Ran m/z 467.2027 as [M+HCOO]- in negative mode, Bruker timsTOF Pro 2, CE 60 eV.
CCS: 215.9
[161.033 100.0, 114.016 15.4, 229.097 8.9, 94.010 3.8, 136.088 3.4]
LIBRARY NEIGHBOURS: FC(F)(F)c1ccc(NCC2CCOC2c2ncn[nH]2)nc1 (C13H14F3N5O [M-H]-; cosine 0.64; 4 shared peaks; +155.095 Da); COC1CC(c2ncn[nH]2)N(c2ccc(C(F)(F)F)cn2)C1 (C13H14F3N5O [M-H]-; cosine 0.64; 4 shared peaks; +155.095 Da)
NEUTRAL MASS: 422.2042
FORMULA: C20H25F3N6O
PRECURSOR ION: C21H26F3N6O3-
SMILES: O=C(NCc1nnc2n1CCCCC2)C1CCN(c2ccc(C(F)(F)F)cn2)CC1
